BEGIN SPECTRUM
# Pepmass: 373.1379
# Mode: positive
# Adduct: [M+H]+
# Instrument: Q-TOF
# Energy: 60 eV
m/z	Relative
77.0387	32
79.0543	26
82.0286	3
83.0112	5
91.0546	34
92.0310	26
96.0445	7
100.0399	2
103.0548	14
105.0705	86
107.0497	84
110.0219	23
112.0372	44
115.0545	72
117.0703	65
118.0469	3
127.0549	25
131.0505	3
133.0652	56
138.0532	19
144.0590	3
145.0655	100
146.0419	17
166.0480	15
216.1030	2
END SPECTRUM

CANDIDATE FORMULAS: C14H29ClN2O3S2 (-0.5 ppm), C9H22Cl2N10O2 (+0.5 ppm), C19H23ClF2O3 (+0.7 ppm), C17H19F3N2O4 (+2.5 ppm), C13H23F6O3P (+4.6 ppm); 105 CHNOPSFCl formulas within 10 ppm
FORMULA: C17H19F3N2O4
FRAGMENTS: 117.0703 C9H9+, 115.0545 C9H7+, 107.0497 C7H7O+
DIAGNOSTIC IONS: 91.0546 = benzyl/tropylium, 77.0387 = phenyl
GROUPS: amide; lactam; alcohol; benzene ring; trifluoromethyl
SMILES: O=C(NC1(CO)COc2ccccc2C1)C1CC(=O)N(CC(F)(F)F)C1
